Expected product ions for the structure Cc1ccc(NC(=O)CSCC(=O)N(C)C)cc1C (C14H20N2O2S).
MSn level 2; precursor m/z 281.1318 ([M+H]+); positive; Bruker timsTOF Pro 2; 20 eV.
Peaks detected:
m/z | Relative | Annotation
132.0482 | 999 | C5H10NOS+
160.0432 | 722 | C6H10NO2S+
208.0793 | 127 | C11H14NOS+
281.1320 | 68 | C14H21N2O2S+
236.0747 | 60 | C12H14NO2S+
162.0400 | 49 | 
134.0966 | 40 | C9H12N+
263.1209 | 36 | C14H19N2OS+
